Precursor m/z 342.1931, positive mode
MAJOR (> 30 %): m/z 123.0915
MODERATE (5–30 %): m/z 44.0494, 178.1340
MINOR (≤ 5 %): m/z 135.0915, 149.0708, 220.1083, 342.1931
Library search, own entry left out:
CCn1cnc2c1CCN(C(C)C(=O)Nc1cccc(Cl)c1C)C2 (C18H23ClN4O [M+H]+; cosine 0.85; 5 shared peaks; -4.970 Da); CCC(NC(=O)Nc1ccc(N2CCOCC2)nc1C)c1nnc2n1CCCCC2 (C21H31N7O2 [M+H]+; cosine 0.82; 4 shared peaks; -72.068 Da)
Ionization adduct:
[M+H]+
Neutral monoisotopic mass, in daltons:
341.1852
Formulas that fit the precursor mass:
C13H26F3N5S (-0.8 ppm), C18H23N5O2 (+1.9 ppm), C17H28ClN3O2 (-3.5 ppm); 16 CHNOPSFCl formulas within 5 ppm
Formula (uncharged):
C18H23N5O2
Precursor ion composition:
C18H24N5O2+
Assigned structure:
CCn1cnc2c1CCN(C(C)C(=O)Nc1ccc(C(N)=O)cc1)C2
Which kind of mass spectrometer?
Orbitrap ID-X
Energy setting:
NCE 30%
